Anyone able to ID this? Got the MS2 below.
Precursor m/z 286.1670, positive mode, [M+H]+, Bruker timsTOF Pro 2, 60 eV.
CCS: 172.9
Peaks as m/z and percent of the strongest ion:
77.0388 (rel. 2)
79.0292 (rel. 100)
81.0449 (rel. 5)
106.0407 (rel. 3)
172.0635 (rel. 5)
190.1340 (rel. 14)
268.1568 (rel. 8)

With [M+H]+ as the ion type, we get M = 286.1670 - 1.0073 = 285.1597.
At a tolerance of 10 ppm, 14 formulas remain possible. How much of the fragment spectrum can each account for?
C12H20FN5O2 -1.3 ppm, 100%
C15H19N5O +2.7 ppm, 100%
C13H24N3O2P -3.1 ppm, 100%
Candidate C15H19N5O preferred (+2.7 ppm, RDBE 9); candidates such as C12H20FN5O2 achieve the same coverage only with more heteroatom kinds.
Interpreting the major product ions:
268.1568 C15H18N5+, loss of water (H2O)
190.1340 C11H16N3+, loss of C4H4N2O
172.0635 C8H6N5+, loss of C7H14O
81.0449 C4H5N2+, loss of C11H15N3O
79.0292 C4H3N2+, loss of C11H17N3O
Proposed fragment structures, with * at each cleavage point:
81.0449 *c1cnccn1
79.0292 *c1cnccn1
Spectrum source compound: O=C(Nc1cc(C2CCCCCC2)[nH]n1)c1cnccn1, C15H19N5O.
